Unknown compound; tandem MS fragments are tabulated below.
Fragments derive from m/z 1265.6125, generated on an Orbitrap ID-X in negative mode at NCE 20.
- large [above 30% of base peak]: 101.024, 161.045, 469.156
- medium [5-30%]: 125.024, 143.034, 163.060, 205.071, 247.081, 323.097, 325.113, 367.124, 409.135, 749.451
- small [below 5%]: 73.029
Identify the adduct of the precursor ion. [M+HCOO]-
Identify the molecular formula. C59H96O26
Molecule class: Lipids and lipid-like molecules / Prenol lipids
State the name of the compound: Ciwujianoside A1
SMILES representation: CC1OC(OC2C(CO)OC(OCC3OC(OC(=O)C45CCC(C)(C)CC4C4=CCC6C7(C)CCC(OC8OCC(O)C(O)C8OC8OC(CO)C(O)C(O)C8O)C(C)(C)C7CCC6(C)C4(C)CC5)C(O)C(O)C3O)C(O)C2O)C(O)C(O)C1O
In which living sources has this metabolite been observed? Eleutherococcus senticosus, Anemone flaccida, Caulophyllum thalictroides
